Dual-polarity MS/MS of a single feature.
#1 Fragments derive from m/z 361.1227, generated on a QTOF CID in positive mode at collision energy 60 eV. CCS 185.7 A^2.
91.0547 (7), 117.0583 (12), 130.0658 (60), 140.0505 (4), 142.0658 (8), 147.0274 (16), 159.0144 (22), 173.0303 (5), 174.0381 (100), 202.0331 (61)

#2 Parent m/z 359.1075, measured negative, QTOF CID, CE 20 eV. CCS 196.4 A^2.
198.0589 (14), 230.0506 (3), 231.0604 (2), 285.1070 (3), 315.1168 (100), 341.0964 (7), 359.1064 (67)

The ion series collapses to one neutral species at 360.1154 from 361.1227 as [M+H]+, 360.1148 from 359.1075 as [M-H]-.
Question: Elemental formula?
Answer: C18H20N2O4S
Question: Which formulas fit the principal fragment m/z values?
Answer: from the [M+H]+ precursor, 202.0331 C11H8NOS+, 174.0381 C10H8NS+, 173.0303 C10H7NS+, 159.0144 C9H5NS+, 91.0547 C7H7+
Question: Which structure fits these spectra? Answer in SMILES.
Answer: Cc1ccc(-c2nc(C(=O)N(CC(=O)O)C3CCOCC3)cs2)cc1
Question: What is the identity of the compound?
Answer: 2-{1-[2-(4-methylphenyl)-1,3-thiazol-4-yl]-N-(oxan-4-yl)formamido}acetic acid
